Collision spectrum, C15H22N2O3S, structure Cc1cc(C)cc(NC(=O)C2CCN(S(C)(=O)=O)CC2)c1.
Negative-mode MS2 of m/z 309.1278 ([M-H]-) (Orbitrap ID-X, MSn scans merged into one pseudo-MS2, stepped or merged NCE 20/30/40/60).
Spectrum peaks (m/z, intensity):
dominant (>30%): [231.1502 [C14H19N2O-],120.0819 [C8H10N-],309.1279 [C15H21N2O3S-],93.9966 [CH4NO2S-],78.9733 [HNO2S-],63.9623 [O2S-]]
intermediate (5-30%): [61.9705 [NOS-],188.0385 [C7H10NO3S-]]
minor (<5%): [214.1236 [C14H16NO-],76.9701 [CHO2S-],67.0189 [C4H3O-]]
